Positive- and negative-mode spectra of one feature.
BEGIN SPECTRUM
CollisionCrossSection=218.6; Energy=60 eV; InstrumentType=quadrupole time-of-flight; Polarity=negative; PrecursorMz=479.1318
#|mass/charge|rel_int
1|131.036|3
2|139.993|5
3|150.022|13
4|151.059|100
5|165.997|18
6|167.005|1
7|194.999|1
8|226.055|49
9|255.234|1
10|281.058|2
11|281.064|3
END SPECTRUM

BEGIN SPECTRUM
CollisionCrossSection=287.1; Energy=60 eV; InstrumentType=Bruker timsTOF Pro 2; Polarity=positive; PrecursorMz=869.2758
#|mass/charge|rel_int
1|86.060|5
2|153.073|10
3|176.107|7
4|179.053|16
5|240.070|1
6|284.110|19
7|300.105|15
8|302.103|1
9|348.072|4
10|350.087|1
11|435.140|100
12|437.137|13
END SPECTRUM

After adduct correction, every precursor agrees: 434.1336 from 479.1318 as [M+HCOO]-; 434.1343 from 869.2758 as [2M+H]+.
{"formula": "C21H26N2O4S2", "fragments": "from the [M+HCOO]- precursor, 226.055 C10H12NO3S-; 165.997 C7H4NO2S-; 151.059 C9H11S-; 150.022 C4H8NO3S-; 139.993 C6H4O2S-", "smiles": "O=C(NCc1ccc(S(=O)(=O)N2CCOCC2)cc1)c1cc2c(s1)CCCCC2"}
